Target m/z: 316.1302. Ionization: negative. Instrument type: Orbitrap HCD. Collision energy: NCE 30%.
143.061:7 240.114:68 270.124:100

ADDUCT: [M+HCOO]-
NEUTRAL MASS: 271.1321
FORMULA: C15H17N3O2
NEUTRAL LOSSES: CH2O2 (formic acid from the adduct) to 270.124
SMILES: C1OCC1(C)CNC(=O)c1cnc(-c2ccccc2)[nH]1
